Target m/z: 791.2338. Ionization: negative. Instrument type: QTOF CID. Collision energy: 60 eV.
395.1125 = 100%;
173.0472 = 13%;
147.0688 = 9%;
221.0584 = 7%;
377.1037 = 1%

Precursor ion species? [2M-H]-
Formula: C21H15F3N4O
Precursor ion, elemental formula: C42H29F6N8O2-
Which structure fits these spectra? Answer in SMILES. Cc1nc2ccc(NC(=O)c3ccccc3-c3ccc(C(F)(F)F)cc3)cn2n1
